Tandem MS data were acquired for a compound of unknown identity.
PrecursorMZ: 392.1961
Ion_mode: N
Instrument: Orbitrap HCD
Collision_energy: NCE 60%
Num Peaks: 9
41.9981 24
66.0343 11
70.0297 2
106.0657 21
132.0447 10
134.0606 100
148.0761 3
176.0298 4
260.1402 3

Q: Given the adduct [M-H]-, what is the neutral mass? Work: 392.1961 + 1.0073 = 393.2034 Da.
Formula: C23H27N3O3, -4.7 ppm, RDBE 12 (one of 30 candidates at 5 ppm).
Here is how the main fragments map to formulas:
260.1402 C14H18N3O2-, loss of C9H8O
148.0761 C9H10NO-, loss of C14H16N2O2
134.0606 C8H8NO-, loss of C15H18N2O2
132.0447 C8H6NO-, loss of C15H20N2O2
106.0657 C7H8N-, loss of C16H18N2O3
66.0343 C4H4N-, loss of C19H22N2O3
41.9981 CNO-, loss of C22H26N2O2; cyanate
Possible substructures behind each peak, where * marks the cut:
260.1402 *N1CCC(NC(=O)c2cc(C3CC3)[nH]c(=O)c2)CC1
148.0761 *N(*)C(=O)CCc1ccccc1
134.0606 *c1cc(C2CC2)[nH]c(=O)c1
132.0447 *c1cc(C2CC2)[nH]c(=O)c1
Annotation: O=C(NC1CCN(C(=O)CCc2ccccc2)CC1)c1cc(C2CC2)[nH]c(=O)c1, C23H27N3O3
